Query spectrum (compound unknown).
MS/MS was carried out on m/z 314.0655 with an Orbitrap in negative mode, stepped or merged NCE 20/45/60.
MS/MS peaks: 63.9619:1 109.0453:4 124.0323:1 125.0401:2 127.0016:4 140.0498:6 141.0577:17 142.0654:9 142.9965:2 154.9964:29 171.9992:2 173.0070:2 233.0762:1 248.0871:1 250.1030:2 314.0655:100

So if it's [M-H]-, the molecule itself is 314.0655 + 1.0073 = 315.0728 Da.
30 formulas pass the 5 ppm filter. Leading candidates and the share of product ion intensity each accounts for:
C17H14FNO2S -0.5 ppm, 100%
C8H16F2N5O2PS -0.8 ppm, 100%
C14H15F2NO3S -4.1 ppm, 97%
Candidate C17H14FNO2S preferred (-0.5 ppm, RDBE 11); candidates such as C8H16F2N5O2PS achieve the same coverage only with more heteroatom kinds.
Consistent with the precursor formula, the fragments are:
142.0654 C10H8N-, loss of C7H5FO2S
141.0577 C10H7N-, loss of C7H6FO2S
140.0498 C10H6N-, loss of C7H7FO2S
127.0016 C6H4FS-, loss of C11H9NO2
109.0453 C7H6F-, loss of C10H7NO2S
Rough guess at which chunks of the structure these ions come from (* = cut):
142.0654 *Nc1cccc2ccccc12
141.0577 *Nc1cccc2ccccc12
140.0498 *Nc1cccc2ccccc12
109.0453 *c1ccc(F)cc1C
Structure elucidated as Cc1cc(F)ccc1S(=O)(=O)Nc1cccc2ccccc12; its formula is C17H14FNO2S.
